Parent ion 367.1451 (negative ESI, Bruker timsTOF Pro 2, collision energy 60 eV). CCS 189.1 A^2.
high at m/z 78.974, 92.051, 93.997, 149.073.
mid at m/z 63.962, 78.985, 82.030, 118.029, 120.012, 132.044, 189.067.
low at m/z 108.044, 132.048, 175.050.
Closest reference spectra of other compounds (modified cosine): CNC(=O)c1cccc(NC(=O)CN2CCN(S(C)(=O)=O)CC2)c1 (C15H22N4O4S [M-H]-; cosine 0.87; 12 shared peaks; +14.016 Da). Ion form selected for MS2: [M-H]-. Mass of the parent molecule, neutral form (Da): 368.1518. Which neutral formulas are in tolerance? C16H24N4O4S (+1.5 ppm), C16H24F4N2OS (-5.9 ppm), C12H20N10O2S (+8.8 ppm); 81 CHNOPSFCl formulas within 10 ppm. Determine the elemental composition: C16H24N4O4S. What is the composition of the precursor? C16H23N4O4S-. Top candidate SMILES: CNC(=O)c1cccc(NC(=O)CN2CCCN(S(C)(=O)=O)CC2)c1.
